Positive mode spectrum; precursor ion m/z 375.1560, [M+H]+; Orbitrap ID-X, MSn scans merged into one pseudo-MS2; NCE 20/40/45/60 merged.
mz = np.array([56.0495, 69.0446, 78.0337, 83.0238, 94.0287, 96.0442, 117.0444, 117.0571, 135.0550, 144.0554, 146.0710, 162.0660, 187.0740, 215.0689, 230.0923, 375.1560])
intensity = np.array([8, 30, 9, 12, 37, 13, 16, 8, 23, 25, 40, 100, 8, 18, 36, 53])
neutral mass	374.1491
candidate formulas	C20H18N6O2 (-1.1 ppm), C19H28ClFO2S (+1.2 ppm), C15H29F2O4PS (-1.3 ppm), C9H20F6N6O3 (-3.7 ppm), C11H27ClN6O4S (-4.2 ppm); 56 CHNOPSFCl formulas within 5 ppm
formula	C20H18N6O2
fragments	230.0923 C12H12N3O2+, 146.0710 C8H8N3+, 69.0446 C3H5N2+
groups	amide, methoxy, benzene ring, pyridine, pyrazole
smiles	COc1cccc(-c2cc(NC(=O)c3cccc(-n4cccn4)n3)n(C)n2)c1
